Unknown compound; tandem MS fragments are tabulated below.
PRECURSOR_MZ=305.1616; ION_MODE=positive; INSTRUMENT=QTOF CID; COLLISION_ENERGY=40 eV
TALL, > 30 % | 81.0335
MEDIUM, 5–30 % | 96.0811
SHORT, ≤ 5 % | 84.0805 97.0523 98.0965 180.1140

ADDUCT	[M+H]+
FORMULA	C15H20N4O3
SMILES	Cc1noc(CN2CCCCC(NCc3ccco3)C2=O)n1
